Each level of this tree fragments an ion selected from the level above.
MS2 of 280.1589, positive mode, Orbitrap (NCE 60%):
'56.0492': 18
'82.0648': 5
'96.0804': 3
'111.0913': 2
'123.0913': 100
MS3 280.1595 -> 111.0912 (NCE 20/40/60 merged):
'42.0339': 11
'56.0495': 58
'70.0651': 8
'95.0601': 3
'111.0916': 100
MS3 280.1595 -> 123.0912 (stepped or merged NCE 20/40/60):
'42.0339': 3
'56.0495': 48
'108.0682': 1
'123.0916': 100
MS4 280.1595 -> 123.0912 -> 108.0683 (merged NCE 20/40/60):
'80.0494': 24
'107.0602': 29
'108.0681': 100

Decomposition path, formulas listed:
C13H22N5S+ -(C7H11N3S)-> C6H11N2+
C13H22N5S+ -(C6H11N3S)-> C7H11N2+ -(CH3)-> C6H8N2+
Question: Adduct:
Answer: [M+H]+
Question: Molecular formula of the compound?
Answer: C13H21N5S
Question: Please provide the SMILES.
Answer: Cc1nn(C)c(C)c1CNc1nc(C(C)(C)C)ns1
